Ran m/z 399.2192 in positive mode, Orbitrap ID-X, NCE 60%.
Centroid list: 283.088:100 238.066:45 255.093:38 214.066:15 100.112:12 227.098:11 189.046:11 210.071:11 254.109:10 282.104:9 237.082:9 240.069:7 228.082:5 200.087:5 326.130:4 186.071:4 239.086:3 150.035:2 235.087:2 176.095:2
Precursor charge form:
[M+H]+
Give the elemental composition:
C22H27FN4O2
Which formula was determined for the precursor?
C22H28FN4O2+
What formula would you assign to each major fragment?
283.088 C16H12FN2O2+, 282.104 C16H13FN3O+, 255.093 C15H12FN2O+, 254.109 C15H13FN3+, 238.066 C15H9FNO+, 227.098 C14H12FN2+, 210.071 C14H9FN+, 100.112 C6H14N+
Predicted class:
Indoles and derivatives / Indolines
Record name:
Sunitinib
SMILES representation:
CCN(CC)CCNC(=O)c1c(C)[nH]c(C=C2C(=O)Nc3ccc(F)cc32)c1C
